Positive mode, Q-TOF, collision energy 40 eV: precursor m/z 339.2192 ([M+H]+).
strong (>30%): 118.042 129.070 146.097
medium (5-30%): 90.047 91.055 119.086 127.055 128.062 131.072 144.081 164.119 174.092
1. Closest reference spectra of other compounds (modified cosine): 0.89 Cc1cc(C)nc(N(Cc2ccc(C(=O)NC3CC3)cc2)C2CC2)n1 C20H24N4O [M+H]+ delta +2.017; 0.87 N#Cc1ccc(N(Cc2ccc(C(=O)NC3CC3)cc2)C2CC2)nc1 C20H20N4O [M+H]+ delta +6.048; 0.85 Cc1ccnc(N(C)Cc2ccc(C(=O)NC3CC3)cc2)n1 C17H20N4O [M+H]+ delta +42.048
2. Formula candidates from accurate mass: C20H26N4O (+3.7 ppm), C16H32ClFN2O2 (-5.1 ppm), C20H34S2 (+5.1 ppm); 23 CHNOPSFCl formulas within 10 ppm
3. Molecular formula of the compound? C20H26N4O
4. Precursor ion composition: C20H27N4O+
5. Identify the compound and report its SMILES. CCc1cc(CC)nc(N(C)Cc2ccc(C(=O)NC3CC3)cc2)n1
6. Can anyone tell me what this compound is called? N-cyclopropyl-4-{[(4,6-diethylpyrimidin-2-yl)(methyl)amino]methyl}benzamide
